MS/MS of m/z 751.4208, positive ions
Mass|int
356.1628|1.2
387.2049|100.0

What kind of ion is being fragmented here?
[2M+Na]+
Best-fit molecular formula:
C23H28N2O2
Rings/DBs:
11
Present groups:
amide; benzene ring
Structure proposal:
CNC(=O)CC1(CNC(=O)c2ccccc2-c2ccccc2)CCCCC1
Which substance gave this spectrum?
N-({1-[(methylcarbamoyl)methyl]cyclohexyl}methyl)-[1,1'-biphenyl]-2-carboxamide
MS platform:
Bruker timsTOF Pro 2
CE:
60 eV
CCS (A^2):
276.4
